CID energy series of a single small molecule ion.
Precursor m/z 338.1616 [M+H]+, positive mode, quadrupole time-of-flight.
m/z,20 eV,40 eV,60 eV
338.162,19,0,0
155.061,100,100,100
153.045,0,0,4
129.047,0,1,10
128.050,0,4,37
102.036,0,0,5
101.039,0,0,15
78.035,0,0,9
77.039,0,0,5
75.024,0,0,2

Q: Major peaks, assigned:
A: 155.061 C10H7N2+; 128.050 C9H6N+; 101.039 C8H5+
Q: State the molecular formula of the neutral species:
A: C18H19N5O2
Q: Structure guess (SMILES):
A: Cc1noc(C2CN(Cc3cn4ccccc4c3C#N)CC(C)O2)n1
